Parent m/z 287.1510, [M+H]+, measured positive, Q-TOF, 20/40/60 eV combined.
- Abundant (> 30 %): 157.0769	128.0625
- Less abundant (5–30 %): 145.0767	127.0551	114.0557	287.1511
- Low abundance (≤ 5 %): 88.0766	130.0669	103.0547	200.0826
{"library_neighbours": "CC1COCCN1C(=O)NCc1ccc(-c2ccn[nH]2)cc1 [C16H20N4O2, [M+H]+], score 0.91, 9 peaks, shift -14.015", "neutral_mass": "286.1430", "formula": "C15H18N4O2", "smiles": "O=C(NCc1ccc(-c2ccn[nH]2)cc1)N1CCOCC1"}
